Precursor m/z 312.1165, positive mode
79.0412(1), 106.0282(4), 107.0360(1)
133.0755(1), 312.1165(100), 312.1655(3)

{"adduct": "[M+H]+", "neutral_mass": "311.1092", "formula": "C17H17N3OS", "fragments": "106.0282 C6H4NO+", "smiles": "CCC1CCc2c(sc(NC(=O)c3ccncc3)c2C#N)C1", "instrument": "Orbitrap ID-X", "collision_energy": "NCE 20%"}
